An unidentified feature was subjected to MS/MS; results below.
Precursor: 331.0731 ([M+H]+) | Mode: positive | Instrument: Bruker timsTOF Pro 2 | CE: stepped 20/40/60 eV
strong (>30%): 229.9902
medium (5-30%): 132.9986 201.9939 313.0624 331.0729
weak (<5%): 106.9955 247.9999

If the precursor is [M+H]+, then M = 331.0731 - 1.0073 = 330.0658 Da.
Of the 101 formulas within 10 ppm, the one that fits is C14H13F3N2O2S (+2.5 ppm, RDBE 8).
Fragment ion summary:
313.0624 C14H12F3N2OS+, loss of water (H2O)
229.9902 C9H3F3NOS+, loss of C5H11NO
201.9939 C8H3F3NS+, loss of C6H11NO2
Pieces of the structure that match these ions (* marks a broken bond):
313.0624 *C1(C)CCN(C(=O)c2cccc3sc(C(F)(F)F)nc23)C1
229.9902 *C(=O)c1cccc2sc(C(F)(F)F)nc12
201.9939 *c1cccc2sc(C(F)(F)F)nc12
Correct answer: CC1(O)CCN(C(=O)c2cccc3sc(C(F)(F)F)nc23)C1 with formula C14H13F3N2O2S
